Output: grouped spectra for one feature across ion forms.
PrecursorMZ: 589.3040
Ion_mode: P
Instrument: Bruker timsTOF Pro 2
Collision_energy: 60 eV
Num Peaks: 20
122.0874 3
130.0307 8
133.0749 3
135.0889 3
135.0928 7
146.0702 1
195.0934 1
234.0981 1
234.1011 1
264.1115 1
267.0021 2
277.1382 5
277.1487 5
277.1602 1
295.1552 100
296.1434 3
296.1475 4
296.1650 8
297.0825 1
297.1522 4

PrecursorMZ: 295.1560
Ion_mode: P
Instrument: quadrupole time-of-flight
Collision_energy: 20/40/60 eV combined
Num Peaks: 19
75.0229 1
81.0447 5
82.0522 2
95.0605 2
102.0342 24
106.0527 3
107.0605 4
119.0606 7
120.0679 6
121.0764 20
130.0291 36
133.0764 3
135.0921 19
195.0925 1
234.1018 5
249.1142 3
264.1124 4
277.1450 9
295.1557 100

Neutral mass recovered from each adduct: 294.1484 from 589.3040 as [2M+H]+; 294.1487 from 295.1560 as [M+H]+.
1. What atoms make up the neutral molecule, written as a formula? C17H18N4O
2. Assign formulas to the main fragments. from the [M+H]+ precursor, 277.1450 C17H17N4+; 135.0921 C8H11N2+; 130.0291 C8H4NO+; 121.0764 C7H9N2+; 102.0342 C7H4N+
3. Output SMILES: CN(CC1CCn2ccnc2C1)C(=O)c1cccc(C#N)c1
